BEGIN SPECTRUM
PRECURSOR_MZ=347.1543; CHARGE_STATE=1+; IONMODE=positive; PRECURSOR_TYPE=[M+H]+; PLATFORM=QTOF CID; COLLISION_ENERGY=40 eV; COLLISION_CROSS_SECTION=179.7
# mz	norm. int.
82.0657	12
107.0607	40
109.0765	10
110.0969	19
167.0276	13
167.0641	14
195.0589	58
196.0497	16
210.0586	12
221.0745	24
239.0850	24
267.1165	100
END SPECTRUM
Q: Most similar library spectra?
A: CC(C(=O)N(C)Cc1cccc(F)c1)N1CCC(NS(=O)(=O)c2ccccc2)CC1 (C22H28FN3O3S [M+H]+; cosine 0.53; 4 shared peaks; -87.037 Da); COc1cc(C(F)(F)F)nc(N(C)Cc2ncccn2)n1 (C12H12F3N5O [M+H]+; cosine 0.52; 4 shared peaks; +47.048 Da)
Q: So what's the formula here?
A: C17H22N4O2S
Q: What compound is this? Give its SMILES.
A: CCOC(=O)c1csc(C2CCN(C(C)c3cnccn3)CC2)n1
